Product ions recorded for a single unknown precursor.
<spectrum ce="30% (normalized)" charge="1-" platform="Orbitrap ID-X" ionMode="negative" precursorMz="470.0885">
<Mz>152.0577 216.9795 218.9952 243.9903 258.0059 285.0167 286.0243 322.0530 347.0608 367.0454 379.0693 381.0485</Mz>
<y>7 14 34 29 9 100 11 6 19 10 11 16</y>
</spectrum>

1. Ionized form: [M-H]-
2. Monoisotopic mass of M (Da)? 471.0959
3. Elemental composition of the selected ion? C17H18F2N7O3S2-
4. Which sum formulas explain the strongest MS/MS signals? 258.0059 C10H9FNO2S2-, 152.0577 C5H6N5O-
5. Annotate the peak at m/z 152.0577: C5H6N5O-
6. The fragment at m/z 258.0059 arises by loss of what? C7H9FN6O
7. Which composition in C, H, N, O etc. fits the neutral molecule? C17H19F2N7O3S2
8. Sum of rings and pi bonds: 11
9. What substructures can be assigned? urea; benzene ring; thiazole; aryl fluoride
10. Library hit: NVP-QAV-572
11. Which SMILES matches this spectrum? Cc1nc(NC(=O)NCCc2nnn(CCF)n2)sc1-c1ccc(S(C)(=O)=O)c(F)c1
